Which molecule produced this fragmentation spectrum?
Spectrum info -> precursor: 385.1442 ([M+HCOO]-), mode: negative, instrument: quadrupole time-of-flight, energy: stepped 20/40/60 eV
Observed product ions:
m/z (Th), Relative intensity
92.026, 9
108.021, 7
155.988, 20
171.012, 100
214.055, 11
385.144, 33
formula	C16H24N2O4S
smiles	CS(=O)(=O)c1ccc(OCCNC(=O)NC2CCCCC2)cc1
name	1-cyclohexyl-3-[2-(4-methanesulfonylphenoxy)ethyl]urea
